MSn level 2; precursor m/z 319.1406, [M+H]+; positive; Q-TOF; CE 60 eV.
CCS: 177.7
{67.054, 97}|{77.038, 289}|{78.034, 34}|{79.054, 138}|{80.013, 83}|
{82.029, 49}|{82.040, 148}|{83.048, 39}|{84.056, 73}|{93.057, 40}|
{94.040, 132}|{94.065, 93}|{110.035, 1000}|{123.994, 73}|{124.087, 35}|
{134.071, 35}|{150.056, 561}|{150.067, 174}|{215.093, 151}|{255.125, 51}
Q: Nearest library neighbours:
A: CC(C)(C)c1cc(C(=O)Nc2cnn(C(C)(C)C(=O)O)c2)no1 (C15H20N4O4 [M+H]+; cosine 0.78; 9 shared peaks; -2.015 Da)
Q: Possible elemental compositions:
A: C15H18N4O4 (+1.6 ppm), C14H23ClN2O4 (-4.1 ppm), C17H25Cl2F (+5.0 ppm), C12H22N4O4S (-9.0 ppm), C10H16F2N8O2 (-9.8 ppm); 43 CHNOPSFCl formulas within 10 ppm
Q: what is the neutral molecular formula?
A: C15H18N4O4
Q: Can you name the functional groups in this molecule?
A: carboxylic acid, amide, pyrazole
Q: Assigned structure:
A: CC(C)(C(=O)O)n1ccc(NC(=O)c2noc3c2CCCC3)n1
